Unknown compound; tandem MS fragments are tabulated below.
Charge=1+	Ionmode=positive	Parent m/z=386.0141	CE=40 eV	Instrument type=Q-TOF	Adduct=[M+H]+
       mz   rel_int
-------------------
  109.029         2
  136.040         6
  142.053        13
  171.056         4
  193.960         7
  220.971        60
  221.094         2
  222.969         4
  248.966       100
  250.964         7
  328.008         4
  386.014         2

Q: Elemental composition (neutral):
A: C17H12BrN3O3
Q: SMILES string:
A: O=C(Nc1ccc2c(c1)OCO2)c1cccc(-n2cc(Br)cn2)c1
